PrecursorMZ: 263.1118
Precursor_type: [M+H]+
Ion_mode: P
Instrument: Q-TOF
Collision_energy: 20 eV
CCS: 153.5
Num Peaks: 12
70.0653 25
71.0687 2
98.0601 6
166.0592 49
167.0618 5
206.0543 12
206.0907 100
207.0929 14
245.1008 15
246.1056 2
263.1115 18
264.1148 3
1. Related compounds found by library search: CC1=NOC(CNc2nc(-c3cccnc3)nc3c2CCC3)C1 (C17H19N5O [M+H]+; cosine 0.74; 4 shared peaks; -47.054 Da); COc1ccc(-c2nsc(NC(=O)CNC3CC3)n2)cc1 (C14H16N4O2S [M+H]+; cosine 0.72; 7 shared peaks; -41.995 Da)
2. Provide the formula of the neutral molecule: C10H13F3N4O
3. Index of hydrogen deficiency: 5
4. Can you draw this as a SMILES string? O=C(CNC1CC1)Nc1ccn(CC(F)(F)F)n1
